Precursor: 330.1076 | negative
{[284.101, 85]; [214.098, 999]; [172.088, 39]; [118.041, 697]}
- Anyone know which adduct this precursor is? [M+HCOO]-
- Which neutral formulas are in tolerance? C8H12FN9O2 (-1.4 ppm), C13H14F3N3O (+1.8 ppm), C8H17F2N5O2S (+8.0 ppm); 28 CHNOPSFCl formulas within 10 ppm
- Which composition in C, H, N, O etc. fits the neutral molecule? C13H14F3N3O
- Which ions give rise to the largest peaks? 284.101 C13H13F3N3O-, 214.098 C12H12N3O-, 118.041 C6H4N3-
- SMILES: N#Cc1cnccc1N1CCCC(O)(C(F)(F)F)CC1
- Instrument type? Bruker timsTOF Pro 2
- Energy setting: 20/40/60 eV combined
- Collision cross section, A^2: 177.8
